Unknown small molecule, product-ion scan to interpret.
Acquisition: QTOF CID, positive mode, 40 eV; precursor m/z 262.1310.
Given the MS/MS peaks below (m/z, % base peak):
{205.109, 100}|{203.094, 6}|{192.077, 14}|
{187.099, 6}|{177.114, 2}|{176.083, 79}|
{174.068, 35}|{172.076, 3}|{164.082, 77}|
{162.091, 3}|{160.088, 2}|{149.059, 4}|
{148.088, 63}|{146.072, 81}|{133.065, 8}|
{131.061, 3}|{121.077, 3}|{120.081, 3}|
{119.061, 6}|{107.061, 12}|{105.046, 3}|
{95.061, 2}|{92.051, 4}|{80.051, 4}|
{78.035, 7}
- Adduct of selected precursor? [M+H]+
- Deduce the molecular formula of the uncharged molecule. C12H15N5O2
- Compound: 1-{1,3-dimethyl-1H-pyrazolo[3,4-b]pyridine-5-carbonyl}-1,3-dimethylurea
- Proposed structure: CNC(=O)N(C)C(=O)c1cnc2c(c1)c(C)nn2C
